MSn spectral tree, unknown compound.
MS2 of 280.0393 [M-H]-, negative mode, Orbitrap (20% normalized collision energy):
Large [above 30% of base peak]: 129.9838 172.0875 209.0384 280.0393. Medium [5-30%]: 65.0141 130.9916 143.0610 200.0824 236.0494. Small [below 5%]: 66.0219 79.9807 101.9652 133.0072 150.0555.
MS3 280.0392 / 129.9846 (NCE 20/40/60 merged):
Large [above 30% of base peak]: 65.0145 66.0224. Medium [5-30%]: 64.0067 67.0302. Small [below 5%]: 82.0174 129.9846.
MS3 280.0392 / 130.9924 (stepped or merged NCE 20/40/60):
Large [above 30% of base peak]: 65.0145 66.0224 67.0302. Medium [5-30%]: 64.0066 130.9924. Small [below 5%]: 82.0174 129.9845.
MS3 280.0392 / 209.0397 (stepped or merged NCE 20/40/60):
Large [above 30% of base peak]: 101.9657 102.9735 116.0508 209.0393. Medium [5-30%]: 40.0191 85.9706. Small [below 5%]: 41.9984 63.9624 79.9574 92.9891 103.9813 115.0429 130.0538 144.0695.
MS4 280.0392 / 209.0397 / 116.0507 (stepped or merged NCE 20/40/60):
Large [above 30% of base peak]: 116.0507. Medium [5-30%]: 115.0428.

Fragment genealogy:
C11H10N3O4S-, minus C8H8NO2 gives C3H2N2O2S-
C11H10N3O4S-, minus C8H7NO2 gives C3H3N2O2S-
Formula	C11H11N3O4S
Smiles	c1(N(C)S(=O)(=O)c2cn[nH]c2)ccccc1C(=O)O
